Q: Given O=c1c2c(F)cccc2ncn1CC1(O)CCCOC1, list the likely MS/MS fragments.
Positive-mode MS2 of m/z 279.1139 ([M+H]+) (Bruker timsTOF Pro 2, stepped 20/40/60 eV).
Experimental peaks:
peak_mz;RelativeIntensity;ion
90.034;4;
110.041;5;
138.036;11;
147.036;2;C8H4FN2+
148.021;15;C8H3FNO+
165.047;100;C8H6FN2O+
279.115;77;C14H16FN2O3+
Collision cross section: 159.6
